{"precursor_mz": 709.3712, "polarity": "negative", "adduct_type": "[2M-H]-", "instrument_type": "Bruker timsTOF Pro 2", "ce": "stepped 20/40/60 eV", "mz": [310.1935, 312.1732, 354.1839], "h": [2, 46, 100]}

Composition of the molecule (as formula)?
C20H25N3O3
Interpreted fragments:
354.1839 C20H24N3O3-, 312.1732 C18H22N3O2-
Degrees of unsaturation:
10
Exam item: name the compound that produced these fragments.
2-(N-{1-[(quinolin-8-yl)methyl]azepan-4-yl}acetamido)acetic acid
SMILES:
C1CCC(N(CC(=O)O)C(C)=O)CCN1Cc1cccc2cccnc12
